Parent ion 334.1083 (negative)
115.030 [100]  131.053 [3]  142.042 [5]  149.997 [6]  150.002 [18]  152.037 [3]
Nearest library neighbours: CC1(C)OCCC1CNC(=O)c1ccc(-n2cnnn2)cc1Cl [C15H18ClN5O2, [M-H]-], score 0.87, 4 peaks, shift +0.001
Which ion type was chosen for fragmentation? [M-H]-
Monoisotopic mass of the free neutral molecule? 335.1149
Candidate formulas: C15H18ClN5O2 (+2.0 ppm), C10H23FNO8P (+3.1 ppm), C11H24F2NO4PS (+7.2 ppm), C18H14FN5O (-7.9 ppm); 68 CHNOPSFCl formulas within 10 ppm
Molecular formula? C15H18ClN5O2
What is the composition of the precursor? C15H17ClN5O2-
What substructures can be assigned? amide; benzene ring; aryl chloride
Putative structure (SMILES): CC1(C)CCC(CNC(=O)c2ccc(-n3cnnn3)cc2Cl)O1
Which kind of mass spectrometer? Bruker timsTOF Pro 2
Energy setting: 60 eV
CCS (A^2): 184.4
